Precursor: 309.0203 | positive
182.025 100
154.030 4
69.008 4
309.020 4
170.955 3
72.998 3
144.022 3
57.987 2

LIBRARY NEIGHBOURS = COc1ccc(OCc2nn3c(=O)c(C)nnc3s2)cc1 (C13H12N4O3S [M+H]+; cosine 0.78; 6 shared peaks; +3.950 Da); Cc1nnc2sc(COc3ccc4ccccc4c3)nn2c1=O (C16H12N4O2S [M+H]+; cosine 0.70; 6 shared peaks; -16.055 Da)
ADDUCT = [M+H]+
FORMULA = C12H9ClN4O2S
FRAGMENTS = 154.030 C5H6N4S+
SMILES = Cc1nnc2sc(COc3ccccc3Cl)nn2c1=O
INSTRUMENT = Orbitrap ID-X
COLLISION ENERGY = NCE 30
